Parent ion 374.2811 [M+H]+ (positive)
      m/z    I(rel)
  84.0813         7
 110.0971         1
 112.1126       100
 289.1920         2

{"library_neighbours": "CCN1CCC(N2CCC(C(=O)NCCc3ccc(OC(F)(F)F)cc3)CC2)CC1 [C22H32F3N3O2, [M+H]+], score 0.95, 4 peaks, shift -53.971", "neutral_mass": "373.2729", "formula": "C22H35N3O2", "smiles": "CCN1CCC(N2CCC(C(=O)NCc3ccc(COC)cc3)CC2)CC1", "name": "1'-ethyl-N-{[4-(methoxymethyl)phenyl]methyl}-[1,4'-bipiperidine]-4-carboxamide", "instrument": "Bruker timsTOF Pro 2", "collision_energy": "40 eV", "ccs": "187.3"}
